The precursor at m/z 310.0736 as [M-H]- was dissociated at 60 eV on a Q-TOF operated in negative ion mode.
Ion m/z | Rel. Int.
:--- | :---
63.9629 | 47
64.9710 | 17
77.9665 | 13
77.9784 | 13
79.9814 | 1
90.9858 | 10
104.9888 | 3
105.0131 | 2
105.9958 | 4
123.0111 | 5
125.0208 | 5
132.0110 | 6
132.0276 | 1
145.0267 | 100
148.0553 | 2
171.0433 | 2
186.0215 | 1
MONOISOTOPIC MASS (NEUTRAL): 311.0803
Which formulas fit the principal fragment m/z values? 145.0267 C7H4F3-, 64.9710 HO2S-, 63.9629 O2S-
Neutral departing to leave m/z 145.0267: C5H11NO3S
State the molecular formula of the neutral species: C12H16F3NO3S
Propose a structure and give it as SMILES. COCCS(=O)(=O)NC(C)c1cccc(C(F)(F)F)c1
